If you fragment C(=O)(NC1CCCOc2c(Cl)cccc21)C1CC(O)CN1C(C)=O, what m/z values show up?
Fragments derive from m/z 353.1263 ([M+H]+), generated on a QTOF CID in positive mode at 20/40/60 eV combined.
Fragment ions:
> 30 %	86.0605, 128.0713, 145.0655, 146.0730, 156.0663, 181.0420
5–30 %	115.0544, 117.0705, 125.0160, 131.0492, 141.0112, 173.0924
CCS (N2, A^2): 176.6
